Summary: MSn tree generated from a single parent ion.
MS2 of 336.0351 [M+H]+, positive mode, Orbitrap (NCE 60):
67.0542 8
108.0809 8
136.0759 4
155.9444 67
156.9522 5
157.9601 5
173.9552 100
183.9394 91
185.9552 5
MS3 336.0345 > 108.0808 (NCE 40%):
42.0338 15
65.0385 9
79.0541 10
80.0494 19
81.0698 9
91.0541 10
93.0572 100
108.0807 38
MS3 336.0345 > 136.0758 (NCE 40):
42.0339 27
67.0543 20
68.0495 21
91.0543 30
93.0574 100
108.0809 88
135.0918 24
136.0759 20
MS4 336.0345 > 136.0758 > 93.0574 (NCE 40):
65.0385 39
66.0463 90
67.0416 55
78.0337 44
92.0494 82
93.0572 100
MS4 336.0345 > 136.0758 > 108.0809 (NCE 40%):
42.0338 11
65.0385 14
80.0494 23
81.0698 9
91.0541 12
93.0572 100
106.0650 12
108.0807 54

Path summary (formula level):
C14H15BrN3O2+ -(C7H5BrN2O2)-> C7H10N+
C14H15BrN3O2+ -(C6H5BrN2O)-> C8H10NO+ -(C2H3O)-> C6H7N+
C14H15BrN3O2+ -(C6H5BrN2O)-> C8H10NO+ -(CO)-> C7H10N+
- What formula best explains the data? C14H14BrN3O2
- Propose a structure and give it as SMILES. Cc1cc(C2CCCN2C(=O)c2cncc(Br)c2)on1
